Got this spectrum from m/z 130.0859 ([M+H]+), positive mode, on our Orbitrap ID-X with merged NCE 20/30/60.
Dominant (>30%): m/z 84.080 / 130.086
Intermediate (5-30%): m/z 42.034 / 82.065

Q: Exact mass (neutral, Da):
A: 129.0790
Q: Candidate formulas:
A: C6H11NO2 (-2.8 ppm)
Q: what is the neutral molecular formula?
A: C6H11NO2
Q: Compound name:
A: N-Methyl-L-proline
Q: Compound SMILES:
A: CN1CCCC1C(=O)O
